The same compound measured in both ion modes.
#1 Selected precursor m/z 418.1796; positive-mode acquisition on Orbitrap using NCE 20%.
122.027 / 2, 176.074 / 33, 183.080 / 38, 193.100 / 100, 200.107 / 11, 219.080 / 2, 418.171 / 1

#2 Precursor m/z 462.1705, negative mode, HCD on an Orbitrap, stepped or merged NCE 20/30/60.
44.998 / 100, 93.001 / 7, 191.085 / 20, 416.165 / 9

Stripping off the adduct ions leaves 417.1723 from 418.1796 as [M+H]+; 417.1723 from 462.1705 as [M+HCOO]-.
{"formula": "C21H27N3O4S", "fragments": "from the [M+H]+ precursor, 200.107 C13H14NO+, 193.100 C7H17N2O2S+, 183.080 C13H11O+, 176.074 C7H14NO2S+", "smiles": "CCS(=O)(=O)N1CCC(NC(=O)NCc2cccc(Oc3ccccc3)c2)CC1"}
